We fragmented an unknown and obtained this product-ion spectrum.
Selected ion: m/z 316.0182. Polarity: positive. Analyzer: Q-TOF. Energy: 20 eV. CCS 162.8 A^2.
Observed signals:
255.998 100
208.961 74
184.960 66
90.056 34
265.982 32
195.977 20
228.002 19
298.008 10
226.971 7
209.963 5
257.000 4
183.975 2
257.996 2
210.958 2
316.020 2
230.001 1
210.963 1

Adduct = [M+H]+
Neutral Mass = 315.0106
Precursor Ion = C12H15BrNO4+
Formula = C12H14BrNO4
Smiles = COCC(=O)NC(CC(=O)O)c1cccc(Br)c1
